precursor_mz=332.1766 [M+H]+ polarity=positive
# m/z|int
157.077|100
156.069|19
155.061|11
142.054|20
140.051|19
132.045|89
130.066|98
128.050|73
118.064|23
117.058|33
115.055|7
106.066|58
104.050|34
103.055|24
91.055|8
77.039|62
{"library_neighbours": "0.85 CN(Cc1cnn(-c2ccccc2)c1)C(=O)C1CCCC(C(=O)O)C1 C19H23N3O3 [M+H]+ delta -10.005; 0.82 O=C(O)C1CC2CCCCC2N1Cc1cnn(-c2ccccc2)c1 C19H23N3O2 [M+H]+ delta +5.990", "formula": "C21H21N3O", "groups": "amide, benzene ring, pyrazole", "smiles": "O=C(Cc1cnn(-c2ccccc2)c1)N1CCCCc2ccccc21", "instrument": "Bruker timsTOF Pro 2", "collision_energy": "60 eV", "ccs": "188.2"}
